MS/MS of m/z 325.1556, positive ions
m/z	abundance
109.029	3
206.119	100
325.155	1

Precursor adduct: [M+H]+. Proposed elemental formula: C19H20N2O3. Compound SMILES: c1cc(C#N)cc(OCc2ccoc2C(=O)N2CCCCCC2)c1. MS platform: Bruker timsTOF Pro 2. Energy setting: 20 eV. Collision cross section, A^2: 182.1.
